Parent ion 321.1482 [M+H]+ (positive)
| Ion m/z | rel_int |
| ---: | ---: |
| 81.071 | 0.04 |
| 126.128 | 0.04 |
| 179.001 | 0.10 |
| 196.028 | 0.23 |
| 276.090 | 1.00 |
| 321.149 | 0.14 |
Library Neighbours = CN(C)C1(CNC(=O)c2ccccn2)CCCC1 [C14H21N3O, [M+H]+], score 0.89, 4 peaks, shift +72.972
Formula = C16H21ClN4O
Smiles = CN(C)C1CCC(NC(=O)c2ncc3cc(Cl)ccn23)CC1
Instrument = Bruker timsTOF Pro 2
Collision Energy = 20 eV
Ccs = 188.6
